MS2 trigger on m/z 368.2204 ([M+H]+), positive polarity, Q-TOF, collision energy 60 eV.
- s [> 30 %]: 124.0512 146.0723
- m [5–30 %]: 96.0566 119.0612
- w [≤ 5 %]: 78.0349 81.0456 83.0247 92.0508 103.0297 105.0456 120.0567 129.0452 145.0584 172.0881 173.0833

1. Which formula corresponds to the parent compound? C19H25N7O
2. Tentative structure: CCC(C)n1nc(NC(=O)N2CCN(c3ncccc3C#N)CC2)cc1C
